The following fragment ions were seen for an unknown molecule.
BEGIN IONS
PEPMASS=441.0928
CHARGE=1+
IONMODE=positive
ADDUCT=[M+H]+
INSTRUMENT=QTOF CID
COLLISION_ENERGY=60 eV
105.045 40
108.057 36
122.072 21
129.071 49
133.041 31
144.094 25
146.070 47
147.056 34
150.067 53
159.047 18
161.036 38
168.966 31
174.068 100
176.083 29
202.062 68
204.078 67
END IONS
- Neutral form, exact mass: 440.0848
- Which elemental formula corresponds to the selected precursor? C21H22BrN4O2+
- Which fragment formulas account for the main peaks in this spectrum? 204.078 C10H10N3O2+, 202.062 C10H8N3O2+, 174.068 C9H8N3O+, 146.070 C8H8N3+, 129.071 C10H9+
- Note: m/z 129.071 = C10H9+
- Proposed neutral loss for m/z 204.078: C11H12BrN
- Neutral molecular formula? C21H21BrN4O2
- RDBE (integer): 13
- Identify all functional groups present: amide; benzene ring; pyridine; piperidine; pyrazole; aryl bromide
- Identity: 5-[4-(3-bromophenyl)piperidine-1-carbonyl]-1-(1-methyl-1H-pyrazol-4-yl)-1,2-dihydropyridin-2-one
- Structure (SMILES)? c1ccc(C2CCN(C(=O)c3ccc(=O)n(-c4cnn(C)c4)c3)CC2)cc1Br
